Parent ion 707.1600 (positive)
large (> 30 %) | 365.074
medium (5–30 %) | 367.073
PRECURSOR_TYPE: [2M+Na]+
Which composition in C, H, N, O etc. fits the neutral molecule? C15H16F2N2O3S
Instrument: Bruker timsTOF Pro 2
Which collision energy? 20 eV
Collision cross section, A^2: 257.9
